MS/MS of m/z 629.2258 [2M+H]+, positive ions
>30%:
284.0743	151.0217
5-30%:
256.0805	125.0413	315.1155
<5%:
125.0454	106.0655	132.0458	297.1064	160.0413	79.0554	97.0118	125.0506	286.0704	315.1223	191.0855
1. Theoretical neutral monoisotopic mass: 314.1089
2. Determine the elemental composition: C17H18N2O2S
3. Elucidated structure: C(=O)(Cc1ccc(NC(=O)c2cc3c(s2)CCC3)cc1)NC
4. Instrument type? Bruker timsTOF Pro 2
5. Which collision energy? 60 eV
6. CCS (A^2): 241.8
